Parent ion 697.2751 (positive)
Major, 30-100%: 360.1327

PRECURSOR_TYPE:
[2M+Na]+
Candidate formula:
C19H19N3O3
Key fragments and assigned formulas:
360.1327 C19H19N3NaO3+
Which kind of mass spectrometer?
Bruker timsTOF Pro 2
Which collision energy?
40 eV
Collision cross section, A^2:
244.4
